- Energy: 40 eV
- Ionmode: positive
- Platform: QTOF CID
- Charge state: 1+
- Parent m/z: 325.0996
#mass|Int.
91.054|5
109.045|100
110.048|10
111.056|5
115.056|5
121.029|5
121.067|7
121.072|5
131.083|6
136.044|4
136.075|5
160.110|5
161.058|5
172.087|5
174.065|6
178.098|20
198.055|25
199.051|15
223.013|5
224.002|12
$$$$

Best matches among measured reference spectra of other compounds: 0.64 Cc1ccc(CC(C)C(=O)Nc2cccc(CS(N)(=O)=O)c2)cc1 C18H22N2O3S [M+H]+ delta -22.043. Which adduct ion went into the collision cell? [M+Na]+. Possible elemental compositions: C13H19FN2O3S (+1.1 ppm), C8H22N4O4S2 (+7.1 ppm), C13H19F5S (-7.9 ppm), C9H21ClFN4O2P (+9.6 ppm); 48 CHNOPSFCl formulas within 10 ppm. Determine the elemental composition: C13H19FN2O3S. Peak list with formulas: 199.051 C6H12N2NaO2S+, 136.044 C4H10NO2S+, 121.072 C5H10N2Na+, 109.045 C7H6F+, 91.054 C7H7+. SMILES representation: CN(C)C(=O)C(C)(C)NS(=O)(=O)Cc1ccc(F)cc1.
